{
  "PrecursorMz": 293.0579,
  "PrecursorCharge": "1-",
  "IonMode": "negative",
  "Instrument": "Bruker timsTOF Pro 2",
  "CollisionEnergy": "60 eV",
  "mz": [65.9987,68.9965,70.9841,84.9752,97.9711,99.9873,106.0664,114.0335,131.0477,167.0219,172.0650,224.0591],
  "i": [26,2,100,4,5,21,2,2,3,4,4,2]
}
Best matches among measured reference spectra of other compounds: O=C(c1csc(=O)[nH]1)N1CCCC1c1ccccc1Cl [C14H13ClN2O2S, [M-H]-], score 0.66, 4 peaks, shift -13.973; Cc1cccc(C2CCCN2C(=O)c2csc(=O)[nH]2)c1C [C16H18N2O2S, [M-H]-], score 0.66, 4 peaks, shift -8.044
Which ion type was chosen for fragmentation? [M-H]-
Proposed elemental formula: C11H13F3N2O2S
Q: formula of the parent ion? C11H12F3N2O2S-
Give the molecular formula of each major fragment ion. 97.9711 C3NOS-, 84.9752 C3HOS-, 70.9841 C2HNS-
What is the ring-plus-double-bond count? 5
In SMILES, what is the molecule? CC1(C)C(C(F)(F)F)CCN1C(=O)c1csc(=O)[nH]1
Known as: 4-[2,2-dimethyl-3-(trifluoromethyl)pyrrolidine-1-carbonyl]-2,3-dihydro-1,3-thiazol-2-one
